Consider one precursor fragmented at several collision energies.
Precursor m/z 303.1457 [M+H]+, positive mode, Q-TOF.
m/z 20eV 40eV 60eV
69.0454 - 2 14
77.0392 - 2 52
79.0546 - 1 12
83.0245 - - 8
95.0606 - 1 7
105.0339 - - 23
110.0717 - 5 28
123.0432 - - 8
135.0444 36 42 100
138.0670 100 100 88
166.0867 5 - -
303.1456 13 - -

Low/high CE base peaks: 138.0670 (C6H8N3O+) / 135.0444 (C8H7O2+).
- Identify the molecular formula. C15H18N4O3
- Report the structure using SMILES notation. Cc1cc(NC(=O)N(C)Cc2ccc3c(c2)OCO3)n(C)n1
- Best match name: 3-[(1,3-dioxaindan-5-yl)methyl]-1-(1,3-dimethyl-1H-pyrazol-5-yl)-3-methylurea
